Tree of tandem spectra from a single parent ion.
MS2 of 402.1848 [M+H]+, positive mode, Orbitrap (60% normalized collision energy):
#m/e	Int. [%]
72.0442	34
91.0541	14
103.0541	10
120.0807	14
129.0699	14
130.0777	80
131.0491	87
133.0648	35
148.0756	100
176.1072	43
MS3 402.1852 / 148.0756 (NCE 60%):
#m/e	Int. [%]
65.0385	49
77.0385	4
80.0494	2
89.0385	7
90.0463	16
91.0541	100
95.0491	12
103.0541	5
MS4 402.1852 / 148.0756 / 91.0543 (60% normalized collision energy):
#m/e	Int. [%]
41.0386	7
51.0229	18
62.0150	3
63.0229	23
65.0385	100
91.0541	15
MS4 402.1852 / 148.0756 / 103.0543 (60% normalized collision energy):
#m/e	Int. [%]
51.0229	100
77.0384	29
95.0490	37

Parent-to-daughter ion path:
C21H28N3O3S+, minus C12H18N2O2S gives C9H10NO+, minus C2H3NO gives C7H7+
C21H28N3O3S+, minus C12H18N2O2S gives C9H10NO+, minus CH3NO gives C8H7+
formula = C21H27N3O3S
smiles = CN(C)C(=O)c1cccc(CCNC2CCCc3ccc(S(N)(=O)=O)cc32)c1
